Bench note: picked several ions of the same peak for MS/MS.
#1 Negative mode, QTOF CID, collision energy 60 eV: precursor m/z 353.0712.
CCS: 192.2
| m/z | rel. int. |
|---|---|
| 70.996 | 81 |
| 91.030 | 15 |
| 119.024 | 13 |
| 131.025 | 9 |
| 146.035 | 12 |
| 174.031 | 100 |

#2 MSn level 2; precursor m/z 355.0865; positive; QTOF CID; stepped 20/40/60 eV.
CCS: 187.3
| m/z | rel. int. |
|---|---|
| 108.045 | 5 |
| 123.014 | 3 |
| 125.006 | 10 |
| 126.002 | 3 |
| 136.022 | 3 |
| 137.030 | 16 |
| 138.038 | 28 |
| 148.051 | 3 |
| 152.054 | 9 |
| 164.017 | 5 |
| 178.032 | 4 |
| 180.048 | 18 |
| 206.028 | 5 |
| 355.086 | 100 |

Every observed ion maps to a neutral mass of 354.0785 from 353.0712 as [M-H]-, 354.0792 from 355.0865 as [M+H]+.
1. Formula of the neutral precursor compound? C17H14N4O3S
2. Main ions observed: from the [M-H]- precursor, 174.031 C8H4N3O2-; 146.035 C7H4N3O-; 131.025 C7H3N2O-
3. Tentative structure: Cc1ccc(-c2nc(C)c(C(=O)Nc3ccc4[nH]c(=O)[nH]c4c3)s2)o1
